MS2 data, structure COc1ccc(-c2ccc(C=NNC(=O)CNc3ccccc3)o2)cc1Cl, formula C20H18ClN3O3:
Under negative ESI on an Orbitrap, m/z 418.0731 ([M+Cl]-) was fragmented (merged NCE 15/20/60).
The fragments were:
106.0168 3
149.0711 18
162.9945 4
190.9903 4
205.0054 6
207.0074 6
218.0007 8
218.9956 3
233.0112 3
234.0188 21
382.0962 100
